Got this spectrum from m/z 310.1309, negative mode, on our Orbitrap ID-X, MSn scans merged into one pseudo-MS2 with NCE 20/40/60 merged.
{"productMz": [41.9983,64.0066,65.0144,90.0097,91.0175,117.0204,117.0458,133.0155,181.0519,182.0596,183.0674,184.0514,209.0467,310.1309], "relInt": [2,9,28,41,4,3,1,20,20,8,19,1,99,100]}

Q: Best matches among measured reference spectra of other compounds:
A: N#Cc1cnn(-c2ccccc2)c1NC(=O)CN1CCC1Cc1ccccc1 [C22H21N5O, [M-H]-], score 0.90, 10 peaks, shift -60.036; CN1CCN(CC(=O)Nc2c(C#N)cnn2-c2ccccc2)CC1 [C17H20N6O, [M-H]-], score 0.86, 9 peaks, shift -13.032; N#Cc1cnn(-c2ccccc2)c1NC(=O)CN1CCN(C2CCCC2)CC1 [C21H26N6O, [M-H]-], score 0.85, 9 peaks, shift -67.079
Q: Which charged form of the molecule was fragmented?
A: [M-H]-
Q: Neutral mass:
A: 311.1382
Q: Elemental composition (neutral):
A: C16H17N5O2
Q: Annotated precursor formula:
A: C16H16N5O2-
Q: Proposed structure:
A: N#Cc1cnn(-c2ccccc2)c1NC(=O)CN1CCOCC1
